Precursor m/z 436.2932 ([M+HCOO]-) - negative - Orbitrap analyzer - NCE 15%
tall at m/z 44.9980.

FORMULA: C21H37N5O2
SMILES: C1COC(CNC(=O)NC2CCC(CC)(CC)CC2)C(c2cnn(C)c2)N1C
